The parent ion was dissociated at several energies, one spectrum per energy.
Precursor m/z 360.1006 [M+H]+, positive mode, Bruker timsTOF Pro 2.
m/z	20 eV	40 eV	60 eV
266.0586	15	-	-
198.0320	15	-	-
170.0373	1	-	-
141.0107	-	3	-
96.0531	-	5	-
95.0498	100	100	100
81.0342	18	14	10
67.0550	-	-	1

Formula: C19H18ClNO4
Smiles: Cc1ccc(CN(Cc2ccco2)C(=O)COc2ccccc2Cl)o1
